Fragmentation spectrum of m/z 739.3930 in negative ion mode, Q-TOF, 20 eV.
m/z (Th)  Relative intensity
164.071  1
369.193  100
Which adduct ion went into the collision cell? [2M-H]-. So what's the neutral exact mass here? 370.2005. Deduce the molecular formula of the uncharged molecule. C20H26N4O3. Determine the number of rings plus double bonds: 10. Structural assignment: C1CCCCC1c1nn(C)cc1NC(=O)N1CCOc2cc(O)ccc2C1.
